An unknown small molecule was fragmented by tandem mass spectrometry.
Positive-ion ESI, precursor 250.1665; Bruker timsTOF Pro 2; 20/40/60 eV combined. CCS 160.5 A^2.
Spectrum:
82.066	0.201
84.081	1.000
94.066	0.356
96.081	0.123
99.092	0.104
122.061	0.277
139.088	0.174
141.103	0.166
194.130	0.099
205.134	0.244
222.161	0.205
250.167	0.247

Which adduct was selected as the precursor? [M+H]+
Give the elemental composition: C12H19N5O
Predicted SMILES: C1CC(N)CN(C(=O)Cn2cc(C3CC3)nn2)C1
